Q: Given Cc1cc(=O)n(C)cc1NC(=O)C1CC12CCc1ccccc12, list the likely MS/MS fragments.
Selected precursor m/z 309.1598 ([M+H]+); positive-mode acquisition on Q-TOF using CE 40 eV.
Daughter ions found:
124.0639 : 8 C6H8N2O+
128.0635 : 8 C10H8+
129.0700 : 11 C10H9+
138.0795 : 32 C7H10N2O+
139.0875 : 100 C7H11N2O+
140.0710 : 9
143.0850 : 11 C11H11+
153.0715 : 8 C12H9+
165.0670 : 35 C8H9N2O2+
179.0817 : 24 C9H11N2O2+
193.0976 : 11 C10H13N2O2+
309.1603 : 25 C19H21N2O2+
CCS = 183.2
